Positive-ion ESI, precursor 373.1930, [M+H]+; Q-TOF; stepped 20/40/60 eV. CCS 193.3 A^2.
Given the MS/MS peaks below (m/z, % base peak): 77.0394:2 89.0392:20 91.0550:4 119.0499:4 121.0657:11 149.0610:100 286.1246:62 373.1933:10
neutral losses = C4H9NO (morpholine) to 286.1246
formula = C21H25FN2O3
groups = amide; methoxy; tertiary amine; benzene ring; morpholine; aryl fluoride
smiles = COCc1cccc(C(=O)NCC(c2ccc(F)cc2)N2CCOCC2)c1
name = N-[2-(4-fluorophenyl)-2-(morpholin-4-yl)ethyl]-3-(methoxymethyl)benzamide
